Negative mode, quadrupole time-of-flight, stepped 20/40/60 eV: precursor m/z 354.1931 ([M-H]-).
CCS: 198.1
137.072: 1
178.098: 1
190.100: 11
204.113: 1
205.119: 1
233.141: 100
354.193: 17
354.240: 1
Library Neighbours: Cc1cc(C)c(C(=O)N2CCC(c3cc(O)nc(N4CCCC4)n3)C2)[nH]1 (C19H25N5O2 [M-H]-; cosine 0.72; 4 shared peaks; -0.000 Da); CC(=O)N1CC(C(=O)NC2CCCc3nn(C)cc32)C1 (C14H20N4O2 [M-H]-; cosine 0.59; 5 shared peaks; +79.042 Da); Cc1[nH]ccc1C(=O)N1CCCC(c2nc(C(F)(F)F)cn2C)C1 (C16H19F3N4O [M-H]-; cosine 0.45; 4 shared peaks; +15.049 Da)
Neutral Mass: 355.2008
Formula: C19H25N5O2
Fragments: 233.141 C12H17N4O-, 190.100 C10H12N3O-
Smiles: CCc1[nH]ccc1C(=O)N1CCC(c2cc(O)nc(N3CCCC3)n2)C1
